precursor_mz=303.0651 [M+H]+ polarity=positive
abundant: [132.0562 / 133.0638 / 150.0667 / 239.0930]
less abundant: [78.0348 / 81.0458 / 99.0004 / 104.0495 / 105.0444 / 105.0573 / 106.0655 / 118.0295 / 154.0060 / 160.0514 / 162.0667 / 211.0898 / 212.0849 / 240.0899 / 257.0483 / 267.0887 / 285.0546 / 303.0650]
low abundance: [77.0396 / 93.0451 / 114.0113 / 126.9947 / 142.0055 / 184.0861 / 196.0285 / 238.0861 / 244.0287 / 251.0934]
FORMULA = C14H11ClN4O2
FRAGMENTS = 285.0546 C14H10ClN4O+, 267.0887 C14H11N4O2+, 239.0930 C13H11N4O+, 160.0514 C8H6N3O+, 154.0060 C7H5ClNO+, 132.0562 C7H6N3+, 118.0295 C7H4NO+, 78.0348 C5H4N+
NEUTRAL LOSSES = H2O (water) to 285.0546, ClH (hydrogen chloride) to 267.0887
RDBE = 11
SMILES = Cc1[nH]nc2ncc(C(=O)Nc3cccc(Cl)c3O)cc12
NAME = N-(3-chloro-2-hydroxyphenyl)-3-methyl-2H-pyrazolo[3,4-b]pyridine-5-carboxamide
INSTRUMENT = Bruker timsTOF Pro 2
COLLISION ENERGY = 40 eV
CCS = 173.2
